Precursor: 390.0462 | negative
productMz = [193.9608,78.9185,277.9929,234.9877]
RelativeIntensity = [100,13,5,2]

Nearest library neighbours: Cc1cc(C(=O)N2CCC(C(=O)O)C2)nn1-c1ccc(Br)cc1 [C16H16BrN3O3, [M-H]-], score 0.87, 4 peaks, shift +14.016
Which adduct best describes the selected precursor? [M-H]-
Give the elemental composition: C17H18BrN3O3
Calculated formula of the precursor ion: C17H17BrN3O3-
Fingerprint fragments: 78.9185 = bromide
Deduced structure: Cc1cc(C(=O)N2CCC(C)(C(=O)O)C2)nn1-c1ccc(Br)cc1
Substance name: 1-[1-(4-bromophenyl)-5-methyl-1H-pyrazole-3-carbonyl]-3-methylpyrrolidine-3-carboxylic acid
Instrument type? Bruker timsTOF Pro 2
Collision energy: 40 eV
CCS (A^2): 187.2
